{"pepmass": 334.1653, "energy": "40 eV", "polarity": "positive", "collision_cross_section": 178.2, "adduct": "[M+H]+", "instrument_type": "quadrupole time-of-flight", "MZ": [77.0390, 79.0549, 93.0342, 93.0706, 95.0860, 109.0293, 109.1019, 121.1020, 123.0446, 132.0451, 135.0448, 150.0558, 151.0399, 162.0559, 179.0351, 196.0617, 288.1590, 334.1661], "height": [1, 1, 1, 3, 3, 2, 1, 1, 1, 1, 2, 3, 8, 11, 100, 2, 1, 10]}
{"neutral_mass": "333.1576", "formula": "C18H23NO5", "rdbe": "8", "smiles": "CC1N(C(=O)c2cccc(OCC(=O)O)c2)CCC12CCOCC2"}
